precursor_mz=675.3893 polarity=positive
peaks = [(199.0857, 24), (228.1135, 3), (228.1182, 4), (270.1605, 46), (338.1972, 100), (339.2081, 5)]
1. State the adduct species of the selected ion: [2M+H]+
2. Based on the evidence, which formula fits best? C19H23N5O
3. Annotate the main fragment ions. 338.1972 C19H24N5O+; 270.1605 C16H20N3O+; 228.1135 C13H14N3O+; 199.0857 C12H11N2O+
4. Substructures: amide; benzene ring; pyridine; imidazole
5. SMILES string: CC(CNC(=O)c1cc(N(C)C)nc2ccccc12)Cn1ccnc1
6. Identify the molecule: 2-(dimethylamino)-N-[3-(1H-imidazol-1-yl)-2-methylpropyl]quinoline-4-carboxamide
7. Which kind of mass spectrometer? Bruker timsTOF Pro 2
8. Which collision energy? 20/40/60 eV combined
9. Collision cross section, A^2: 246.1
